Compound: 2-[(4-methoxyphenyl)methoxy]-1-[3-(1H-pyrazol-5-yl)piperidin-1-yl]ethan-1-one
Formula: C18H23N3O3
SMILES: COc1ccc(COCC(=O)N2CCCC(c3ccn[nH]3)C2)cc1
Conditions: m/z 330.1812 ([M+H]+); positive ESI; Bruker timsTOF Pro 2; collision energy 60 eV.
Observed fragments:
  77.0389   0.20
  78.0470   0.14
  91.0551   0.19
  106.0415   0.03
  121.0650   1.00
CCS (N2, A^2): 180.6
